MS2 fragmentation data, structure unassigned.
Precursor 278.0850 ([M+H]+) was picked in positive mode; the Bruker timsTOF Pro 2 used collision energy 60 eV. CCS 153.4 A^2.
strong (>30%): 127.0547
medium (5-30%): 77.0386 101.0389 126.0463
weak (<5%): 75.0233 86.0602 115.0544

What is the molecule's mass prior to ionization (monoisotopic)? 277.0773. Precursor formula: C14H16NO3S+. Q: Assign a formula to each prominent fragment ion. 127.0547 C10H7+; 126.0463 C10H6+; 77.0386 C6H5+. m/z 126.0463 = C10H6+. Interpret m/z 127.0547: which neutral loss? C4H9NO3S. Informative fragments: 77.0386 = phenyl. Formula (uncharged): C14H15NO3S. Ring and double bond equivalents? 8. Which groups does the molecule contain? sulfonamide; benzene ring; morpholine. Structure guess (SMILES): O=S(=O)(c1cccc2ccccc12)N1CCOCC1.
